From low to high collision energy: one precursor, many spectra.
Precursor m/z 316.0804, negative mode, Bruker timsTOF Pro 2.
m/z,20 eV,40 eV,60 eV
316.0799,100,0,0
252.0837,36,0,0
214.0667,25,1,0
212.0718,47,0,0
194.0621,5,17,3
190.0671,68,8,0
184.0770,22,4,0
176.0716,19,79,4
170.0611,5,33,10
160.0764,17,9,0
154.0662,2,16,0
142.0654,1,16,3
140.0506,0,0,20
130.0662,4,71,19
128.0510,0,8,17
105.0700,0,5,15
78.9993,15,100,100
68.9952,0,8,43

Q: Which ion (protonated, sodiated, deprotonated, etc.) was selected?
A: [M-H]-
Q: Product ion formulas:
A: 252.0837 C13H12F2NO2-, 212.0718 C13H10NO2-, 184.0770 C12H10NO-, 176.0716 C10H10NO2-, 170.0611 C11H8NO-, 160.0764 C10H10NO-, 154.0662 C11H8N-, 142.0654 C10H8N-
Q: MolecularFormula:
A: C14H14F3NO4
Q: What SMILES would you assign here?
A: O=C(O)C1Cc2ccccc2CN1C(=O)COCC(F)(F)F
Q: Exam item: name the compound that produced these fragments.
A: 2-[2-(2,2,2-trifluoroethoxy)acetyl]-1,2,3,4-tetrahydroisoquinoline-3-carboxylic acid
